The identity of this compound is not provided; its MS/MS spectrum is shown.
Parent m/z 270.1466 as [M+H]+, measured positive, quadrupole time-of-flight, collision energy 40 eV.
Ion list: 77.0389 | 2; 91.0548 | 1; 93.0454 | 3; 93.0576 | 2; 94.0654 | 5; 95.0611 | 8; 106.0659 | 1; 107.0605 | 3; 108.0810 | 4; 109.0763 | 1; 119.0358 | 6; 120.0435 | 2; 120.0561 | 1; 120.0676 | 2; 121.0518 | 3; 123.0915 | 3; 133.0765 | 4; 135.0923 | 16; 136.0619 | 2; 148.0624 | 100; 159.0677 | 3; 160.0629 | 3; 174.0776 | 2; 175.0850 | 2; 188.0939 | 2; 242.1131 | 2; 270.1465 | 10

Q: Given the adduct [M+H]+, what is the neutral mass? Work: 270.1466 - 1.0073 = 269.1393 Da.
Exam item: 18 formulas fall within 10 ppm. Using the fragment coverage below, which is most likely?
C10H24NO5P +0.4 ppm, 71%
C13H15N7 +1.6 ppm, 100%
C9H20FN3O5 +2.3 ppm, 58%
C10H16FN7O -2.6 ppm, 95%
C12H19N3O4 +6.6 ppm, 99%
Tie-break: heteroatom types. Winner C13H15N7 (+1.6 ppm, RDBE 10); runner-up C12H19N3O4 needs more element kinds.
Fragment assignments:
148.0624 C6H6N5+, loss of C7H10N2
135.0923 C8H11N2+, loss of C5H5N5
133.0765 C8H9N2+, loss of C5H7N5
119.0358 C5H3N4+, loss of C8H13N3
108.0810 C7H10N+, loss of C6H6N6
95.0611 C5H7N2+, loss of C8H9N5
94.0654 C6H8N+, loss of C7H8N6
Each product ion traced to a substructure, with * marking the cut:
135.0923 *CCC(C*)c1cnn(C)c1
133.0765 *CCC(C*)c1cnn(C)c1
119.0358 *c1ncnc2[nH]ncc12
95.0611 *C(*)c1cnn(C)c1
Solution: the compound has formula C13H15N7 and SMILES Cn1cc(C2CCN(c3ncnc4[nH]ncc34)C2)cn1.
